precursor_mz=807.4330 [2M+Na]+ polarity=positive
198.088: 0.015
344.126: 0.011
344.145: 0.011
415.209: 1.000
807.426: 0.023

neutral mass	392.2212
formula	C23H28N4O2
instrument	Bruker timsTOF Pro 2
collision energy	stepped 20/40/60 eV
ccs	285.6
